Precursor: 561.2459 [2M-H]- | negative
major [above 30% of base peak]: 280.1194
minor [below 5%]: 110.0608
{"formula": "C14H19NO5", "precursor_ion": "C28H37N2O10-", "fragments": "280.1194 C14H18NO5-", "smiles": "Cc1oc(CNC(=O)CCC2CCCO2)cc1C(=O)O", "instrument": "Bruker timsTOF Pro 2", "collision_energy": "20 eV", "ccs": "234.2"}
